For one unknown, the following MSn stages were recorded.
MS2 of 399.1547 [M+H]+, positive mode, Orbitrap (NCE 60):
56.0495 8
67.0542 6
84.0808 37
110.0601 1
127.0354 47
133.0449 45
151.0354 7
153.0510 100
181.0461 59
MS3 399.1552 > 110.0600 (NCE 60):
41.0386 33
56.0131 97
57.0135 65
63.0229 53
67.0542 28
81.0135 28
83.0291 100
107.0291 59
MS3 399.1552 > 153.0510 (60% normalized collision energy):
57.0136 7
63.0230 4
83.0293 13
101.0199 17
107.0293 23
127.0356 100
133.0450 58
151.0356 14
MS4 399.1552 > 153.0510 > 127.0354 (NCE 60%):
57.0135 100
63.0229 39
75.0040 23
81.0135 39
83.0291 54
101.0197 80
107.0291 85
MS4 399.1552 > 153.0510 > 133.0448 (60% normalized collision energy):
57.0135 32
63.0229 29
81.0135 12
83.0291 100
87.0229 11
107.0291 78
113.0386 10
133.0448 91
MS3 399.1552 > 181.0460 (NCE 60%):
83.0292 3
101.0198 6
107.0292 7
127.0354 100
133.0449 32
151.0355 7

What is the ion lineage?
C19H25F2N2O3S+ -(C13H17F2NO2S)-> C6H8NO+
C19H25F2N2O3S+ -(C10H18N2O3S)-> C9H7F2+ -(C2H2)-> C7H5F2+
C19H25F2N2O3S+ -(C10H18N2O3S)-> C9H7F2+ -(FH)-> C9H6F+
C19H25F2N2O3S+ -(C9H18N2O2S)-> C10H7F2O+
formula	C19H24F2N2O3S
smiles	O=C(C1CC1c1c(F)cccc1F)N1CCC(N2CCS(=O)(=O)CC2)CC1
